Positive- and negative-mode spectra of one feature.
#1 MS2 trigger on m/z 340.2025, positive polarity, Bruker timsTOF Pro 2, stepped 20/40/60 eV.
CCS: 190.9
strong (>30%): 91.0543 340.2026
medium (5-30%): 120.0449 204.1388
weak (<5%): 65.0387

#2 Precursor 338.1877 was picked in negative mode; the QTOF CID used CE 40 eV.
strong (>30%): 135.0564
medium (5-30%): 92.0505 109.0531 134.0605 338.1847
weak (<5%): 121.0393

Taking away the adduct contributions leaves 339.1952 from 340.2025 as [M+H]+; 339.1950 from 338.1877 as [M-H]-.
From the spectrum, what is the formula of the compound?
C20H25N3O2
Which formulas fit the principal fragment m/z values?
from the [M+H]+ precursor, 204.1388 C13H18NO+, 120.0449 C7H6NO+, 91.0543 C7H7+
Which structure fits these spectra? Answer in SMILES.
Cc1cncc(C(=O)NC2CN(Cc3ccccc3)CCC2CO)c1
